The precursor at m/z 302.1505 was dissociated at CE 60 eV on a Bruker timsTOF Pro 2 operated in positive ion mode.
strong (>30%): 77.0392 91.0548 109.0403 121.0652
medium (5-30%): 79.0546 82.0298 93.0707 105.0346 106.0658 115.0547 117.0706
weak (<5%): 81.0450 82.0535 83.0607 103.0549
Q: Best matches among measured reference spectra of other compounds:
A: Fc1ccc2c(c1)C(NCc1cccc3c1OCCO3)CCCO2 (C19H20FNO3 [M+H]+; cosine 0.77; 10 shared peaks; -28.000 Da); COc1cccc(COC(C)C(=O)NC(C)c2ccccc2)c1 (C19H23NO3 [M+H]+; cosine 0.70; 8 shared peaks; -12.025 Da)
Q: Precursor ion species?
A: [M+H]+
Q: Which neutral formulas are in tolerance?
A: C13H20FN3O4 (-1.9 ppm), C16H19N3O3 (+1.9 ppm), C10H21F2N3O5 (-5.7 ppm), C14H16FN7 (-6.3 ppm), C13H23N3O3S (-9.3 ppm); 30 CHNOPSFCl formulas within 10 ppm
Q: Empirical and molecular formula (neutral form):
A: C16H19N3O3
Q: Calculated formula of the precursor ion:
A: C16H20N3O3+
Q: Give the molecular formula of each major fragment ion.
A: 115.0547 C9H7+; 109.0403 C5H5N2O+; 106.0658 C7H8N+; 91.0548 C7H7+; 77.0392 C6H5+
Q: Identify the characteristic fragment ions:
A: 91.0548 = benzyl/tropylium; 77.0392 = phenyl
Q: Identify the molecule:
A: methyl 2-methyl-3-[(5-methyl-1H-pyrazol-4-yl)formamido]-3-phenylpropanoate
Q: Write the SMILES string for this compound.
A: COC(=O)C(C)C(NC(=O)c1cn[nH]c1C)c1ccccc1
